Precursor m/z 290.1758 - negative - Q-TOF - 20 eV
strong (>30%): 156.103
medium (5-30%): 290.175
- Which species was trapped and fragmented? [M-H]-
- Calculate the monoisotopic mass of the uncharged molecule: 291.1834
- Which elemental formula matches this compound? C17H25NO3
- Identify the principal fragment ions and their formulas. 156.103 C8H14NO2-
- Structure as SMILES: CC(C(=O)NC(CO)Cc1ccccc1)C1CCOCC1
